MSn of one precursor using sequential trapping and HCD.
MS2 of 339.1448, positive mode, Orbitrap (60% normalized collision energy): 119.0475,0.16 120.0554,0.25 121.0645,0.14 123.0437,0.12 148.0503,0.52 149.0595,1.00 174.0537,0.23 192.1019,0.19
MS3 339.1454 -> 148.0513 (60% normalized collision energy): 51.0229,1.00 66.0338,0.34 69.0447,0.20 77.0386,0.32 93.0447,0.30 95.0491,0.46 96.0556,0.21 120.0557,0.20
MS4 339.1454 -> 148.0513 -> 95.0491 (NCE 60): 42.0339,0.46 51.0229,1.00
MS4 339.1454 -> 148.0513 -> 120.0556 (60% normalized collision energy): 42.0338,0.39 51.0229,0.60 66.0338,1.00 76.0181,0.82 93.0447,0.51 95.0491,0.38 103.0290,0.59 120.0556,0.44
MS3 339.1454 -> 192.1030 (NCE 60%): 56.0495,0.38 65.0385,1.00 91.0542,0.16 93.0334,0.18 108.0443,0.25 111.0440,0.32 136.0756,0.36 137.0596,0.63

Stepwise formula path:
C18H19N4O3+ -(C11H13NO2)-> C7H6N3O+ -(CO)-> C6H6N3+
C18H19N4O3+ -(C7H5N3O)-> C11H14NO2+
{"adduct": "[M+H]+", "formula": "C18H18N4O3", "smiles": "CCN(Cc1ccc2c(c1)OCCO2)C(=O)c1cnc2nc[nH]c2c1"}
